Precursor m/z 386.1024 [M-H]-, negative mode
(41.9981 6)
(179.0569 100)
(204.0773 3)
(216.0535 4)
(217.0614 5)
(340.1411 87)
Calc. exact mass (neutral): 387.1098
Formulas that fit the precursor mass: C18H18ClN5O3 (-0.4 ppm), C10H20Cl2FN9O2 (-1.1 ppm), C19H13F4N5 (-2.7 ppm), C15H25Cl2F2N3S (-4.5 ppm), C18H20F3NO3S (-5.0 ppm); 66 CHNOPSFCl formulas within 5 ppm
Molecular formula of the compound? C18H18ClN5O3
Which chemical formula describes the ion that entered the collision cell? C18H17ClN5O3-
Instrument: Orbitrap ID-X
Energy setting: 30% (normalized)
